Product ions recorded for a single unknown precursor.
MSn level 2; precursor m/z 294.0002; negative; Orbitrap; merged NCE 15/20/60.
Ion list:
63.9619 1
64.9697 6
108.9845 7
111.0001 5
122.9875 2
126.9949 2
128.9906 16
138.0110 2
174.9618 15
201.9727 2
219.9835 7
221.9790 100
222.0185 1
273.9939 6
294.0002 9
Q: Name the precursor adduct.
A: [M-H]-
Q: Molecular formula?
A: C10H11ClFNO4S
Q: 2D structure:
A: CN(CCC(=O)O)S(=O)(=O)c1ccc(Cl)cc1F
